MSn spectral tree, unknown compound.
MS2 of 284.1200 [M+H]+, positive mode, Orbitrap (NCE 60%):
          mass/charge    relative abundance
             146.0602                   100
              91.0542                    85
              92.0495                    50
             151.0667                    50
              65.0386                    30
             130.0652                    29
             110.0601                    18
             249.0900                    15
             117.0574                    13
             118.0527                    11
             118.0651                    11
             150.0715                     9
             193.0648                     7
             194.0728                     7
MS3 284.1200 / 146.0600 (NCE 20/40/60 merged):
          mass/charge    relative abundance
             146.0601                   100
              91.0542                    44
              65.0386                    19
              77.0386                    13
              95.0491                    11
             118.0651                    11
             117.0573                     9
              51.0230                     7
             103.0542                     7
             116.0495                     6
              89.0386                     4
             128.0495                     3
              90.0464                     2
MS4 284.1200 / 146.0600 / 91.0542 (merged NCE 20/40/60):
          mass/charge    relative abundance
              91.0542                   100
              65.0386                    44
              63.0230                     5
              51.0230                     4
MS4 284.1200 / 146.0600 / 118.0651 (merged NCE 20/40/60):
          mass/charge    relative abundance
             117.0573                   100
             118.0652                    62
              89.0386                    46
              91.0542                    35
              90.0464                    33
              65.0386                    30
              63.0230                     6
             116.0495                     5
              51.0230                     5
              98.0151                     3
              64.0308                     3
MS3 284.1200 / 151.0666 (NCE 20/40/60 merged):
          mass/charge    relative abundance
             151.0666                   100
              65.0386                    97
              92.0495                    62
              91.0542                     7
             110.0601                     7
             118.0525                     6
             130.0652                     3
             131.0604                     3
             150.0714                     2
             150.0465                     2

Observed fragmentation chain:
C16H15FN3O+, minus C8H7NO gives C8H8FN2+
FORMULA	C16H14FN3O
SMILES	Cc1ccccc1-n1c(CF)nc2ccc(N)cc2c1=O
NAME	afloqualone
